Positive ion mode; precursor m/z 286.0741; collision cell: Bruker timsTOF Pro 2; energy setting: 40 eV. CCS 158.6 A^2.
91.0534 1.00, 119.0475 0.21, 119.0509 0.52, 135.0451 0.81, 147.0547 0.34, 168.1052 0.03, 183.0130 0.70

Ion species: [M+H]+
Candidate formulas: C15H12ClN3O (-0.2 ppm), C12H15NO5S (-0.9 ppm), C9H16FNO6S (-5.0 ppm), C13H17ClNO2P (-6.0 ppm), C8H11N7O3S (+8.5 ppm); 34 CHNOPSFCl formulas within 10 ppm
Molecular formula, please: C12H15NO5S
Product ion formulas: 183.0130 C8H7O3S+
Tentative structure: CC(C(=O)O)N(C)S(=O)(=O)c1ccc2c(c1)CCO2
Putative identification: 2-(N-methyl-2,3-dihydro-1-benzofuran-5-sulfonamido)propanoic acid
